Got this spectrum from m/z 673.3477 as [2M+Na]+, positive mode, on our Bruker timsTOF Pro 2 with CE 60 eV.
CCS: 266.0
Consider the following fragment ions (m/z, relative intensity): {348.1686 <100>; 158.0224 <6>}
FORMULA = C19H23N3O2
SMILES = Cc1cccc(N2CCN(C(=O)Cn3ccccc3=O)CC2)c1C
NAME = 1-{2-[4-(2,3-dimethylphenyl)piperazin-1-yl]-2-oxoethyl}-1,2-dihydropyridin-2-one
